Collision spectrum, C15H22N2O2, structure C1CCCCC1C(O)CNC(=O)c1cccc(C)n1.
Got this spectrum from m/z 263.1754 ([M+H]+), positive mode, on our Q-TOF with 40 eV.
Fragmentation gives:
m/z 92.050, Int. 100 | m/z 120.045, Int. 16 | m/z 109.102, Int. 4 | m/z 149.071, Int. 3 | m/z 110.060, Int. 3 | m/z 81.070, Int. 2
CCS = 168.5
